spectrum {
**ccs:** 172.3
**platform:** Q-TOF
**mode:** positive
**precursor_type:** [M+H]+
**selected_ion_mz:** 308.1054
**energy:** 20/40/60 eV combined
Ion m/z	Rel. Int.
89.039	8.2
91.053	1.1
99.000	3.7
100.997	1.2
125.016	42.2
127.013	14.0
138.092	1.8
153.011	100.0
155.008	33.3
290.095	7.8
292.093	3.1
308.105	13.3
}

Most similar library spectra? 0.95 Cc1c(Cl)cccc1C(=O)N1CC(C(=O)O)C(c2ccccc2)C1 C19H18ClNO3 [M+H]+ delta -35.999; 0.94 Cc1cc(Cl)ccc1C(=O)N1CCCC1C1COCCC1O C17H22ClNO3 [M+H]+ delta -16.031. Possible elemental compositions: C10H21F3NO2PS (-0.5 ppm), C16H18ClNO3 (+2.0 ppm), C15H18NO4P (+2.5 ppm), C11H19Cl2N5O (+4.7 ppm), C14H15ClFN5 (-6.1 ppm); 46 CHNOPSFCl formulas within 10 ppm. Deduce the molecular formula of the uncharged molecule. C16H18ClNO3. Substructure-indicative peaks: 125.016 = chlorobenzyl. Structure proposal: Cc1cc(Cl)ccc1C(=O)N1CCC2(CC1)CC2C(=O)O.
